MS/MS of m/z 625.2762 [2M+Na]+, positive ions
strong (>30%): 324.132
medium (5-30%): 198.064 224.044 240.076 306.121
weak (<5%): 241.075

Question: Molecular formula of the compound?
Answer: C16H19N3O3
Question: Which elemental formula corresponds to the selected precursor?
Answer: C32H38N6NaO6+
Question: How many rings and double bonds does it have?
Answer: 9
Question: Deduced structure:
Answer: O=C(CC1(O)CCCC1)Nc1cccc(-n2cc[nH]c2=O)c1
Question: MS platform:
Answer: Bruker timsTOF Pro 2
Question: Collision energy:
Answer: 60 eV
Question: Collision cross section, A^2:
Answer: 243.5
